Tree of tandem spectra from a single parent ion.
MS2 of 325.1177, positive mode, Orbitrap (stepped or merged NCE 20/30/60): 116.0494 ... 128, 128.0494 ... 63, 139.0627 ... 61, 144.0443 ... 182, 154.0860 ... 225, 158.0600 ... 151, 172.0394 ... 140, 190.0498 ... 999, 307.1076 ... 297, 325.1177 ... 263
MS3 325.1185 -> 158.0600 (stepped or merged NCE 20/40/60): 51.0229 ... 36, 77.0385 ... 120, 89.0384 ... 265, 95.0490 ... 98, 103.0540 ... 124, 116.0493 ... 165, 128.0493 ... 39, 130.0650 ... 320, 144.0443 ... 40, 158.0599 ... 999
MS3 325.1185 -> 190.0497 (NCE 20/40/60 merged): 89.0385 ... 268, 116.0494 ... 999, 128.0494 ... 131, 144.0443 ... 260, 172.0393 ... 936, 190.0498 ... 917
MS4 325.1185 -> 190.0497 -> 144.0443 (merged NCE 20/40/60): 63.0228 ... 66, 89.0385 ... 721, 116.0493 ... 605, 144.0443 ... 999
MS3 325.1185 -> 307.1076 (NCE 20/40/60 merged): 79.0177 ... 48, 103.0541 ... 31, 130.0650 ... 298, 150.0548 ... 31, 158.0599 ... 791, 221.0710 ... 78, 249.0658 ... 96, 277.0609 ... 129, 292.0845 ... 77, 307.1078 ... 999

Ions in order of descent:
C18H17N2O4+ -(H2O)-> C18H15N2O3+
Adduct: [M+H]+
Formula: C18H16N2O4
Smiles: O=c1c(C(=O)Nc2ccc(OC)cc2OC)c[nH]c2ccccc12
